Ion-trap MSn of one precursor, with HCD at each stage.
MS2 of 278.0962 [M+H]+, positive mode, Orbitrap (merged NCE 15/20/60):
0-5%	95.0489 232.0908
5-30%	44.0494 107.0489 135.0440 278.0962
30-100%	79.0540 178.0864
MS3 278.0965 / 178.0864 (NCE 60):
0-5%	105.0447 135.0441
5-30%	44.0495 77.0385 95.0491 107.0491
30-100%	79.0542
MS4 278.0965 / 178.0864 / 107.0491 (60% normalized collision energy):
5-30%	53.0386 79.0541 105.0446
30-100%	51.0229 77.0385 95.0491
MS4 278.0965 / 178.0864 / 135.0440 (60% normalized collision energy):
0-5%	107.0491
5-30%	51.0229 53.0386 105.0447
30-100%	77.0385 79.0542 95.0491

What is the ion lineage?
C13H16N3O2S+, minus C3H4N2S gives C10H12NO2+, minus C3H5NO gives C7H7O+
C13H16N3O2S+, minus C3H4N2S gives C10H12NO2+, minus C2H5N gives C8H7O2+
Formula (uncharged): C13H15N3O2S. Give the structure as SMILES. Cc1nnc(CN(C)C(C(=O)O)c2ccccc2)s1.
